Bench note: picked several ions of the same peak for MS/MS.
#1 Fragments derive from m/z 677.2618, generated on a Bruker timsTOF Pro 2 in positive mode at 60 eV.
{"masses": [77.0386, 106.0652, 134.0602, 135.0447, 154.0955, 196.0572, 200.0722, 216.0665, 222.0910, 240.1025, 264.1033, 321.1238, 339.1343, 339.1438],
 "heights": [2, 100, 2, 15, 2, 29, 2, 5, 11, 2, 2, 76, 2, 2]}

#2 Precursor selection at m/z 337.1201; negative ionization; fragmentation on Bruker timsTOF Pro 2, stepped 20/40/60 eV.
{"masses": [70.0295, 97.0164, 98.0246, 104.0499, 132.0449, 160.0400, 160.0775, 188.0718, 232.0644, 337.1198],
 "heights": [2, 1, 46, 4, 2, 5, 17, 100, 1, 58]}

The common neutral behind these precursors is 338.1273 from 677.2618 as [2M+H]+, 338.1274 from 337.1201 as [M-H]-.
Question: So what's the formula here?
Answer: C19H18N2O4
Question: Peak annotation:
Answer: from the [2M+H]+ precursor, 321.1238 C19H17N2O3+, 216.0665 C12H10NO3+, 135.0447 C8H7O2+, 106.0652 C7H8N+
Question: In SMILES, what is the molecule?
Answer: O=C(O)c1ccc(CNC(=O)C2CC(=O)N(c3ccccc3)C2)cc1
Question: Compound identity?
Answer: 4-{[(5-oxo-1-phenylpyrrolidin-3-yl)formamido]methyl}benzoic acid
